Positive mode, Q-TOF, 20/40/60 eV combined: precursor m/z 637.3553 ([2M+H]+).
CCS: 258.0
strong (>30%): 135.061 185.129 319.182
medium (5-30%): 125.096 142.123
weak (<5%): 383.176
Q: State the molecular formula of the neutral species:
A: C18H23FN2O2
Q: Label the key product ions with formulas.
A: 185.129 C9H17N2O2+, 142.123 C8H16NO+, 135.061 C9H8F+
Q: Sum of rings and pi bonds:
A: 8
Q: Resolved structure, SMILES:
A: CC1(C)C(NC(=O)NC2CCc3cc(F)ccc32)C2CCOC21
